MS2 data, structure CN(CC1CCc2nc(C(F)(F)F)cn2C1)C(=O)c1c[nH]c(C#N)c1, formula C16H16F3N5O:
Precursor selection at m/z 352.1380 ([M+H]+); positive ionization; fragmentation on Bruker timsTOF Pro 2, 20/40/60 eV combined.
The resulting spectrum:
MZ: [84.081, 91.029, 119.024, 143.042, 149.032, 163.056, 168.049, 183.073, 203.079, 234.122, 312.125, 332.132, 334.128, 352.138]
intensity: [5, 6, 56, 2, 3, 11, 4, 21, 26, 5, 7, 10, 3, 100]
ann: ["C5H10N+", "C5H3N2+", "C6H3N2O+", "C6H5F2N2+", "C5H4F3N2+", null, null, "C9H9F2N2+", "C9H10F3N2+", "C10H15F3N3+", "C16H15FN5O+", "C16H16F2N5O+", "C16H15F3N5+", "C16H17F3N5O+"]
Ion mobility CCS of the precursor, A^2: 182.6
